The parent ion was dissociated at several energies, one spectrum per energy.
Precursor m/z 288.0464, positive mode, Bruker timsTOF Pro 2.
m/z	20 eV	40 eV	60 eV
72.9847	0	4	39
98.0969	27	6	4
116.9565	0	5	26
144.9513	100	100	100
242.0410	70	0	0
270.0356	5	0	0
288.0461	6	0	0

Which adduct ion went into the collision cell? [M+H]+. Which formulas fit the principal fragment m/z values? 242.0410 C11H13ClNOS+, 144.9513 C5H2ClOS+, 116.9565 C4H2ClS+, 98.0969 C6H12N+. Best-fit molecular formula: C12H14ClNO3S. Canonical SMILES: C1(C(=O)O)C(C)CCCN1C(=O)c1ccc(Cl)s1.
